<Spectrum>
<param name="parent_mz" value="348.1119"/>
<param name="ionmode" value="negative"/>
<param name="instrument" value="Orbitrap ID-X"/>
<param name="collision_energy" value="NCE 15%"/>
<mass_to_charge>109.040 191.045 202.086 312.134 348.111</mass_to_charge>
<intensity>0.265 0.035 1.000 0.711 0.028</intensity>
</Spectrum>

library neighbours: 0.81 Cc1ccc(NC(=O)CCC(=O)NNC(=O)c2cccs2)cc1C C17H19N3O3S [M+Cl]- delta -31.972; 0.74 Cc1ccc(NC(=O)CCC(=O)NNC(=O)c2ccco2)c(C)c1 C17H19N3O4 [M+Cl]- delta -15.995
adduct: [M+Cl]-
formula: C17H19N3O3
rdbe: 10
groups: amide; benzene ring; furan
smiles: Cc1ccc(NC(=O)CCC(=O)NN=Cc2ccco2)c(C)c1
